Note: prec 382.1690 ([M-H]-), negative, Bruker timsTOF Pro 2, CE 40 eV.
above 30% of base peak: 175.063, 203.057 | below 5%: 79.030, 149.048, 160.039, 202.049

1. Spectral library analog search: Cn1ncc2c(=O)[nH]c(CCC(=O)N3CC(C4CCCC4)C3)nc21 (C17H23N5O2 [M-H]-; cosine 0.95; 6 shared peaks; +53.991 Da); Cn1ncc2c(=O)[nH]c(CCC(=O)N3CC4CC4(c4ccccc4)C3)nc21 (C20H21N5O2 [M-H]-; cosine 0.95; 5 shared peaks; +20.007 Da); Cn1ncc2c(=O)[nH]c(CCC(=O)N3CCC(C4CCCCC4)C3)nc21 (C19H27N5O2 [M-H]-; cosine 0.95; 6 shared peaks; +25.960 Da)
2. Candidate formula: C20H22FN5O2
3. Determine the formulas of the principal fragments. 203.057 C9H7N4O2-; 175.063 C8H7N4O-
4. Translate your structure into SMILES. c1(CCC(=O)N2CCC(c3ccc(F)cc3)CC2)nc2c(cnn2C)c(=O)[nH]1
5. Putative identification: 6-{3-[4-(4-fluorophenyl)piperidin-1-yl]-3-oxopropyl}-1-methyl-1H,4H,5H-pyrazolo[3,4-d]pyrimidin-4-one
